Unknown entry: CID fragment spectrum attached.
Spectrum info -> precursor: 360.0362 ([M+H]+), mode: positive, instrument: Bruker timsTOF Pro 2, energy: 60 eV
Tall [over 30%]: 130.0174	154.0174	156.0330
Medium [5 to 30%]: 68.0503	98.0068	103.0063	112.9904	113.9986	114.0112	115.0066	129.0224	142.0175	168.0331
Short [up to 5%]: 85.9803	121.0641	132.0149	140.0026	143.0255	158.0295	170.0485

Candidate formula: C12H14ClN5O2S2. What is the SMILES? Cc1nc(S(=O)(=O)N2CCN(c3ncc(Cl)cn3)CC2)cs1.
